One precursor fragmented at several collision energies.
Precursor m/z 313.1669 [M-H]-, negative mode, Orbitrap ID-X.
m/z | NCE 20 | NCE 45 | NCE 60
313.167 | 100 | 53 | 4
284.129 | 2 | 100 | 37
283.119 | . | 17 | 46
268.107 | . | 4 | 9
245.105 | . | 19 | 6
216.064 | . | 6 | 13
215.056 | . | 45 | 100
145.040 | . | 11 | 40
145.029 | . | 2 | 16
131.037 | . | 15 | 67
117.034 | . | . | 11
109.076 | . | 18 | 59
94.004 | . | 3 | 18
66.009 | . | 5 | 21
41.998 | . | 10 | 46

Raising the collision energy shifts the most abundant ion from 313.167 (C17H21N4O2-) to 215.056 (C10H7N4O2-).
Assign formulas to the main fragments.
284.129 C15H16N4O2-, 283.119 C15H15N4O2-, 245.105 C12H13N4O2-, 216.064 C10H8N4O2-, 215.056 C10H7N4O2-, 117.034 C8H5O-, 94.004 C3N3O-, 66.009 C2N3-
Give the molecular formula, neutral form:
C17H22N4O2
Give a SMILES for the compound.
CCOc1ccc(Cc2n[nH]c(NC3CCCC3)nc2=O)cc1
